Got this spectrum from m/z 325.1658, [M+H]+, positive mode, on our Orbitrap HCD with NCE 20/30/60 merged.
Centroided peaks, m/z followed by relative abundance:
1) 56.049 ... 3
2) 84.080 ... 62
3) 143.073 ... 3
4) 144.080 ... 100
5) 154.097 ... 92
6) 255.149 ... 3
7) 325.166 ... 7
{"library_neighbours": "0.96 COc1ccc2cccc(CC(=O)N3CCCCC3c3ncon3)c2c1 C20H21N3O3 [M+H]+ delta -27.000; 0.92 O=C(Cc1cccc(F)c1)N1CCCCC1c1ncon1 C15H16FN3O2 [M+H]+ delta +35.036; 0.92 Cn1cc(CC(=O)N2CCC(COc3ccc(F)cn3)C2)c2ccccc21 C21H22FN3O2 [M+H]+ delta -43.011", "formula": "C18H20N4O2", "fragments": "255.149 C16H19N2O+; 154.097 C7H12N3O+; 144.080 C10H10N+; 84.080 C5H10N+", "smiles": "Cc1cccc2c(CC(=O)N3CCCCC3c3ncon3)c[nH]c12"}
